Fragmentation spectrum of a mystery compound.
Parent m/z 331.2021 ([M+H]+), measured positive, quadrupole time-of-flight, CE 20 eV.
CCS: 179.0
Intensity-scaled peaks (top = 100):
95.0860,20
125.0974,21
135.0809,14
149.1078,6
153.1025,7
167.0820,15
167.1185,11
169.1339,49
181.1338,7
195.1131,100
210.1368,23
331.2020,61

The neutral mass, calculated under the [M+H]+ assumption, is 331.2021 - 1.0073 = 330.1948 Da.
Mass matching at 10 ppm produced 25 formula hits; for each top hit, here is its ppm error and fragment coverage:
C12H26N8OS -0.6 ppm, 92%
C19H26N2O3 +1.5 ppm, 92%
C16H27FN2O4 -2.0 ppm, 92%
C14H27ClN6O +4.0 ppm, 92%
C13H27N6O2P +4.6 ppm, 92%
Candidate C19H26N2O3 preferred (+1.5 ppm, RDBE 8); candidates such as C12H26N8OS achieve the same coverage only with more heteroatom kinds.
Fragment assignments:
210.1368 C11H18N2O2+, loss of C8H9O
195.1131 C10H15N2O2+, loss of C9H12O
169.1339 C9H17N2O+, loss of C10H10O2
125.0974 C8H13O+, loss of C11H14N2O2
95.0860 C7H11+, loss of C12H16N2O3
Bond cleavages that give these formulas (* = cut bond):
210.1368 *Cc1nc(C2(COC)CCCCC2)no1
195.1131 *c1nc(C2(COC)CCCCC2)no1
125.0974 *C1(COC)CCCCC1
95.0860 *CC1(*)CCCCC1
Answer: C19H26N2O3, CCc1ccccc1OCc1nc(C2(COC)CCCCC2)no1
